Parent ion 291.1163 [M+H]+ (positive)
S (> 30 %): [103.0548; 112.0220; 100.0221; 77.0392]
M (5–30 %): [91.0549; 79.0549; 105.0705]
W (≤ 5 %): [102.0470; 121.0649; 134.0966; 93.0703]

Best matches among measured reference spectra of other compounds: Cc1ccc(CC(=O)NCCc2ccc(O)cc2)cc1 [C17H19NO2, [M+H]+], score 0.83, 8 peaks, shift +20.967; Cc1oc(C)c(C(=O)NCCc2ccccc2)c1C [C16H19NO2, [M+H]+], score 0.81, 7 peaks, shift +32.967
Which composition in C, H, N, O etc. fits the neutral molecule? C15H18N2O2S
For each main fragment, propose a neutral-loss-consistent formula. 112.0220 C5H6NS+, 103.0548 C8H7+, 100.0221 C4H6NS+, 91.0549 C7H7+, 77.0392 C6H5+
List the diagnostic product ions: 91.0549 = benzyl/tropylium; 77.0392 = phenyl
Connectivity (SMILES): CN(CCc1nccs1)C(=O)C(CO)c1ccccc1
Instrument: Bruker timsTOF Pro 2
CE: 60 eV
Collision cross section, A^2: 165.8
